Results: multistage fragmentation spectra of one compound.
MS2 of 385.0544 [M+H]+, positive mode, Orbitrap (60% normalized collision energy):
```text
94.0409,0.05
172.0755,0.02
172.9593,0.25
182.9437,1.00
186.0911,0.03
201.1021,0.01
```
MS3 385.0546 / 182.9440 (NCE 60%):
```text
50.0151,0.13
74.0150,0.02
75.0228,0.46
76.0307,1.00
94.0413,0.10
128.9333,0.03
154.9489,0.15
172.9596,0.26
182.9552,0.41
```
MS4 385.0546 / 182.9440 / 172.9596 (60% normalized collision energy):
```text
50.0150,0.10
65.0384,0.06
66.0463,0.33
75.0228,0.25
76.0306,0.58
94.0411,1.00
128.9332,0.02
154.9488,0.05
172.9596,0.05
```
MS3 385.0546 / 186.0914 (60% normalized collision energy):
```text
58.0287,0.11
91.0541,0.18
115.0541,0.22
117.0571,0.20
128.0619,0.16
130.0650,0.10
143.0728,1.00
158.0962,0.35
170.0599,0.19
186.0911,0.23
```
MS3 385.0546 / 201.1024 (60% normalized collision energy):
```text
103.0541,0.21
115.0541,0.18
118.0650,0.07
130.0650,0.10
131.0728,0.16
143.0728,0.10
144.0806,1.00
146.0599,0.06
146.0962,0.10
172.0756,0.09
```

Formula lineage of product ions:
C19H18BrN2O2+, minus C12H14N2O gives C7H4BrO+
C19H18BrN2O2+, minus C7H6BrNO gives C12H12NO+
C19H18BrN2O2+, minus C7H5BrO gives C12H13N2O+
- Formula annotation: C19H17BrN2O2
- Enter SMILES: CN1C(=O)C2(CCN(C(=O)c3cccc(Br)c3)C2)c2ccccc21
